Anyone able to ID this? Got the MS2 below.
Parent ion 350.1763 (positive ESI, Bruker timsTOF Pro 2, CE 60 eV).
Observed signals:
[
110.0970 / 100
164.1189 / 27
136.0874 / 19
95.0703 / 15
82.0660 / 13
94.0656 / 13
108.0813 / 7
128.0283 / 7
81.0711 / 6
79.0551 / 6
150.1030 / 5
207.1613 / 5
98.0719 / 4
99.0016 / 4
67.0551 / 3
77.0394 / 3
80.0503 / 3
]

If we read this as [M+H]+, the neutral should be 350.1763 - 1.0073 = 349.1690 Da.
formula_candidates=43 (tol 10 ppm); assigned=C15H23N7OS; error=+1.6 ppm; rdbe=8
Interpreting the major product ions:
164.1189 C9H14N3+, loss of C6H10N4OS
136.0874 C7H10N3+, loss of C8H14N4OS
110.0970 C7H12N+, loss of C8H12N6OS
94.0656 C6H8N+, loss of C9H16N6OS
82.0660 C5H8N+, loss of C10H16N6OS
Spectrum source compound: Cc1nc(C)n(CC2CCCN(CC(=O)Nc3nnc(C)s3)C2)n1, C15H23N7OS.
